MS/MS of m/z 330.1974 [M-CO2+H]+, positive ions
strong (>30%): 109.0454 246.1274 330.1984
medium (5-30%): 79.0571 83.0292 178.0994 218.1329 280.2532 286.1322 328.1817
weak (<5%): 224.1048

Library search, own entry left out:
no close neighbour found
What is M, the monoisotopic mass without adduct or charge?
373.1802
What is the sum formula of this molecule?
C20H24FN3O3
Annotate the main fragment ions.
218.1329 C14H17FN+, 178.0994 C9H12N3O+, 109.0454 C7H6F+
Signature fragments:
109.0454 = fluorobenzyl
Output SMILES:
CC(C)c1noc(C23CCCC2CN(C(C(=O)O)c2ccccc2F)C3)n1
MS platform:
Bruker timsTOF Pro 2
Energy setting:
stepped 20/40/60 eV
Collision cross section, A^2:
176.3
